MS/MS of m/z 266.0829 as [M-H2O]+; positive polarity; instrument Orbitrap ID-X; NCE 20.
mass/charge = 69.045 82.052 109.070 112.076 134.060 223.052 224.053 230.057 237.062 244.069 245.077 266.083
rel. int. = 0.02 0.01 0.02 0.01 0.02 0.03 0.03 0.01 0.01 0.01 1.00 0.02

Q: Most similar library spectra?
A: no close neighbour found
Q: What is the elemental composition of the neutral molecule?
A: C19H12N2O
